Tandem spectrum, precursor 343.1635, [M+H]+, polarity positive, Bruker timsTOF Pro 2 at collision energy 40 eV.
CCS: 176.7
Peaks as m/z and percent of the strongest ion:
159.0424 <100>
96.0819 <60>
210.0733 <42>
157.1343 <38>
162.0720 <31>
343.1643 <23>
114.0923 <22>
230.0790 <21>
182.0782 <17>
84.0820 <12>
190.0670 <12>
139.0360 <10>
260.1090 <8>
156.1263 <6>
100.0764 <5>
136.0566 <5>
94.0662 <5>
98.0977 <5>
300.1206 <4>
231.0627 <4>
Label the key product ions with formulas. 230.0790 C11H11F3NO+; 159.0424 C8H6F3+; 157.1343 C8H17N2O+; 114.0923 C6H12NO+; 96.0819 C6H10N+. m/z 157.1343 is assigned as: C8H17N2O+. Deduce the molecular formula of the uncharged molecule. C17H21F3N2O2. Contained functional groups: amide; tertiary amine; benzene ring; piperidine; morpholine; trifluoromethyl. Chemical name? 1-{6-methyl-octahydro-2H-pyrido[4,3-b][1,4]oxazin-4-yl}-2-[2-(trifluoromethyl)phenyl]ethan-1-one. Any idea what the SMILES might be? CN1CCC2OCCN(C(=O)Cc3ccccc3C(F)(F)F)C2C1.
